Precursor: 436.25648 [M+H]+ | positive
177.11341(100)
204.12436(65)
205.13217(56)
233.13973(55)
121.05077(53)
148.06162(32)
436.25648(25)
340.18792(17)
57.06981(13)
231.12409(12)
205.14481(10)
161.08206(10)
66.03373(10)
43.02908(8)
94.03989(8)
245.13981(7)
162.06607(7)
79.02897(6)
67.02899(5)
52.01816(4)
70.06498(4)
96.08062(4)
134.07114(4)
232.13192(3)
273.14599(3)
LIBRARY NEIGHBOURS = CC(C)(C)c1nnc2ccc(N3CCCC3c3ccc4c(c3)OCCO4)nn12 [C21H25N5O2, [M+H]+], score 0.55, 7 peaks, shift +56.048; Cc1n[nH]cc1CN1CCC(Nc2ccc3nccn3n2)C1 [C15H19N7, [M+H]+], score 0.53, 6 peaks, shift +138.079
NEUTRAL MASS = 435.2495
CANDIDATE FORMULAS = C22H29N9O (-0.7 ppm), C20H39FN3O2PS (+1.7 ppm), C26H36ClF2N (-2.8 ppm); 34 CHNOPSFCl formulas within 5 ppm
FORMULA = C22H29N9O
GROUPS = amide, pyrrolidine
SMILES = CN(C(=O)c1ccc(N2CCCC2)nn1)C1CN(c2ccc3nnc(C(C)(C)C)n3n2)C1
INSTRUMENT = Orbitrap ID-X, MSn scans merged into one pseudo-MS2
COLLISION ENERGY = merged NCE 20/30/40/60
